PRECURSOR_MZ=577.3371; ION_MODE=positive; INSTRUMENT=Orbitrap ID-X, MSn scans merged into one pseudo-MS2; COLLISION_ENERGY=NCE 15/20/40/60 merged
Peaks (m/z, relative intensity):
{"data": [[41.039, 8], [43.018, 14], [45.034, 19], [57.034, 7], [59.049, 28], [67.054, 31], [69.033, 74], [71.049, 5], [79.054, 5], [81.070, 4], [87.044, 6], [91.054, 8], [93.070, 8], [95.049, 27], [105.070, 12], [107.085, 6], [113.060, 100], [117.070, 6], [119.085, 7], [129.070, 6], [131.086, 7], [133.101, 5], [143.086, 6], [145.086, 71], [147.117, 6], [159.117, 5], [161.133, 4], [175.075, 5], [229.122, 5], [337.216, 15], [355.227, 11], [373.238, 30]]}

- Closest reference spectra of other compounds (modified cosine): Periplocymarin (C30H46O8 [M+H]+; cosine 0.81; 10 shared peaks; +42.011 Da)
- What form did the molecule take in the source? [M+H]+
- Calc. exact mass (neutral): 576.3298
- Provide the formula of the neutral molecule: C32H48O9
- Identify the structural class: Steroids and steroid derivatives / Steroid lactones
- Annotated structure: COC1CC(OC2CCC3(C)C(CCC4C3CCC3(C)C(C5=CC(=O)OC5)C(OC(C)=O)CC43O)C2)OC(C)C1O
- Compound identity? Oleandrin
